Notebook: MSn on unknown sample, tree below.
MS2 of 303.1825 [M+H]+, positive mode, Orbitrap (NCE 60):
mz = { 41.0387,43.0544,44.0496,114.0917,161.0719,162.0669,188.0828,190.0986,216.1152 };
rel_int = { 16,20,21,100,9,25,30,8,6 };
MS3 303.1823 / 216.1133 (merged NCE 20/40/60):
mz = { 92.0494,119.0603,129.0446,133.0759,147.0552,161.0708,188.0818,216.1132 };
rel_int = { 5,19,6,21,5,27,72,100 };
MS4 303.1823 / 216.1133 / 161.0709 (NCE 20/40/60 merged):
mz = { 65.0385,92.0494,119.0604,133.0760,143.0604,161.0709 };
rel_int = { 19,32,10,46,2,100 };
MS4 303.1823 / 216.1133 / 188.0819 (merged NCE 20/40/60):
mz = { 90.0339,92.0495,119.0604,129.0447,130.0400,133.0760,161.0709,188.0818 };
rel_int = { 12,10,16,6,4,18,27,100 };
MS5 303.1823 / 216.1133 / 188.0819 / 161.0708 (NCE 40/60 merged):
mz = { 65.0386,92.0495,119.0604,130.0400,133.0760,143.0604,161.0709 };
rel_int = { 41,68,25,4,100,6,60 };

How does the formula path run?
C16H23N4O2+, minus C4H9NO gives C12H14N3O+, minus C3H5N gives C9H9N2O+
C16H23N4O2+, minus C4H9NO gives C12H14N3O+, minus C2H4 gives C10H10N3O+, minus CHN gives C9H9N2O+
formula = C16H22N4O2
smiles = CCn1c(=O)c(NCCNC(=O)C(C)C)nc2ccccc21
